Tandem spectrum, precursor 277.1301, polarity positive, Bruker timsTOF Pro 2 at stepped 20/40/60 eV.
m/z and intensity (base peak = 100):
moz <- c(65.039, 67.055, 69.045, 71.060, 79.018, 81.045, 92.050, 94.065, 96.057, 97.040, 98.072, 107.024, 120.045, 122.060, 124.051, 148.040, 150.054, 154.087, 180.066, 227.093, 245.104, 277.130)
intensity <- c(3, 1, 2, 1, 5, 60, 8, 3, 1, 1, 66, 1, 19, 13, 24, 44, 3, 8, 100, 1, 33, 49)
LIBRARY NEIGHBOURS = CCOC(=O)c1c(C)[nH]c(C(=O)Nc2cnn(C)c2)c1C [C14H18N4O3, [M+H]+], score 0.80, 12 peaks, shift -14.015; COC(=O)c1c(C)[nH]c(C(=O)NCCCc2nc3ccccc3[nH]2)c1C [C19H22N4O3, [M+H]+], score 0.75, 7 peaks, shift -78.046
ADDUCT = [M+H]+
FORMULA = C13H16N4O3
FRAGMENTS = 180.066 C9H10NO3+, 98.072 C4H8N3+, 81.045 C4H5N2+
SMILES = COC(=O)c1c(C)[nH]c(C(=O)Nc2c[nH]nc2C)c1C
NAME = methyl 2,4-dimethyl-5-[(3-methyl-1H-pyrazol-4-yl)carbamoyl]-1H-pyrrole-3-carboxylate
